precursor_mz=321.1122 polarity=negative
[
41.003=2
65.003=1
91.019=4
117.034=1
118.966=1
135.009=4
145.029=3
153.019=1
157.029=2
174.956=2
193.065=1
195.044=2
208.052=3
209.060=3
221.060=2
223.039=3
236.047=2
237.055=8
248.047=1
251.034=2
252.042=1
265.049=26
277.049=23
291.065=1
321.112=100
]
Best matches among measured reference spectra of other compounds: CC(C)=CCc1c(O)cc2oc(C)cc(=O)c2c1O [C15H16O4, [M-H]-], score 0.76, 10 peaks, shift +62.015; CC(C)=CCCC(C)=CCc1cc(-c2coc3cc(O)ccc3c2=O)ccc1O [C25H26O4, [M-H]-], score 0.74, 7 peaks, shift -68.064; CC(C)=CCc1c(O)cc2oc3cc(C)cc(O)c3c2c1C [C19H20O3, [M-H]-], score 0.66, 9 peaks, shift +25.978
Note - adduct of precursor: [M-H]-
Deduce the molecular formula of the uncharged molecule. C20H18O4
What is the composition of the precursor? C20H17O4-
Identify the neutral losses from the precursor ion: C4H8 (butene) to 265.049
Calculate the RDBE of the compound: 12
Classification: Isoflavonoids / Isoflav-2-enes
Biosynthetic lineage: Shikimates and Phenylpropanoids > Isoflavonoids
Compound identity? Neobavaisoflavone
Output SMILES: C(Cc1cc(-c2coc3cc(O)ccc3c2=O)ccc1O)=C(C)C
Occurs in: Cullen corylifolium, Erythrina sigmoidea, Erythrina latissima
MS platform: Orbitrap ID-X, MSn scans merged into one pseudo-MS2
Collision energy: stepped or merged NCE 20/40/45/60
